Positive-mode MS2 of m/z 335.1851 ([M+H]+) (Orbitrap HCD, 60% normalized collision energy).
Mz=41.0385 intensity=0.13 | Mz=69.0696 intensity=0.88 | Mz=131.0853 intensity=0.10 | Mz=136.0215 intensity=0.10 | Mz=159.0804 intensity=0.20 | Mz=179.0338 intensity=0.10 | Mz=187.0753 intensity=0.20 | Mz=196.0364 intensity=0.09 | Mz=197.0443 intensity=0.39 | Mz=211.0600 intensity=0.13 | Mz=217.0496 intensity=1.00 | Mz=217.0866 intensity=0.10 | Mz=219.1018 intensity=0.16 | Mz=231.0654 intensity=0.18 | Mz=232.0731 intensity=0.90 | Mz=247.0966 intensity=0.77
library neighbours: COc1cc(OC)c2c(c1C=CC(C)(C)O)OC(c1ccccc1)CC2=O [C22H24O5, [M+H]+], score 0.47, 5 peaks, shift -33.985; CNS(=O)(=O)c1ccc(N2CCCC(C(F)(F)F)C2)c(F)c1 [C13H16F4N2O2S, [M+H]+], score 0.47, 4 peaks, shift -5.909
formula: C19H26O5
fragments: 232.0731 C13H12O4+, 217.0496 C12H9O4+, 69.0696 C5H9+
groups: ester; methoxy; benzene ring
smiles: COC(=O)c1c2c(c(OC)c3c1CCC(C)(C)O3)OC(C)(C)CC2
